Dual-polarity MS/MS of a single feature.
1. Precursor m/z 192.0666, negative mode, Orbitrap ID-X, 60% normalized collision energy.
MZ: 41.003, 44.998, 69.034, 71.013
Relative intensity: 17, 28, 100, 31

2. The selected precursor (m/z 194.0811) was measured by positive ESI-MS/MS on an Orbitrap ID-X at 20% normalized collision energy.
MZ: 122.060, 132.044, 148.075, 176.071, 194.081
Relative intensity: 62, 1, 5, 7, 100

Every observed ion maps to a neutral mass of 193.0739 from 192.0666 as [M-H]-, 193.0738 from 194.0811 as [M+H]+.
What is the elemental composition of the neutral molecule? C10H11NO3
Top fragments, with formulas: from the [M+H]+ precursor, 176.071 C10H10NO2+; 148.075 C9H10NO+; 122.060 C7H8NO+
Annotated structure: O=C(O)C1CC(O)(c2cccnc2)C1
